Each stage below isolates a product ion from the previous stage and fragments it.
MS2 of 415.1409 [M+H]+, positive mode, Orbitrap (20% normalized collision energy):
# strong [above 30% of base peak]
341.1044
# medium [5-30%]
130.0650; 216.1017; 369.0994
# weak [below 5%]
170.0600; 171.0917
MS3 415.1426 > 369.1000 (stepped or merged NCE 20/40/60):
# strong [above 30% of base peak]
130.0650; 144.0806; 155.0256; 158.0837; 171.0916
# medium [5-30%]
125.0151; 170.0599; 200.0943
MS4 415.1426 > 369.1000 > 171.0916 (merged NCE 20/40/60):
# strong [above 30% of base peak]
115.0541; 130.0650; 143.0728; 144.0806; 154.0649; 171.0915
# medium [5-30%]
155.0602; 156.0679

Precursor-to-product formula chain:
C22H24ClN2O4+ -(C2H6O)-> C20H18ClN2O3+ -(C9H7ClO3)-> C11H11N2+
formula	C22H23ClN2O4
smiles	CCOC(=O)C(Cc1c[nH]c2ccccc12)NC(=O)COc1ccc(Cl)c(C)c1
